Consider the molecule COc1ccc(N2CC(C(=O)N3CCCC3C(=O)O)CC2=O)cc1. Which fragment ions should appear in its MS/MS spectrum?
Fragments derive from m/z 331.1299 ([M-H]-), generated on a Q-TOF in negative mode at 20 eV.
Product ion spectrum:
114.0555 22 C5H8NO2-
124.0413 4 C6H6NO2-
146.0605 2 C9H8NO-
152.0708 37 C8H10NO2-
188.0712 32 C11H10NO2-
272.1179 3 C15H16N2O3-
287.1380 19 C16H19N2O3-
331.1296 100 C17H19N2O5-
Collision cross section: 192.8
